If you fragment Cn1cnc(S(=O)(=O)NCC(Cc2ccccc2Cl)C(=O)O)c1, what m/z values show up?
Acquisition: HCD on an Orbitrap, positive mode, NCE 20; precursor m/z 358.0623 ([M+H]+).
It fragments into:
intense [> 30 %]: 179.0261 [C10H8ClO+]
moderate [5–30 %]: 162.0333 [C4H8N3O2S+],151.0311 [C9H8Cl+],163.0174,340.0520 [C14H15ClN3O3S+],174.0335 [C5H8N3O2S+]
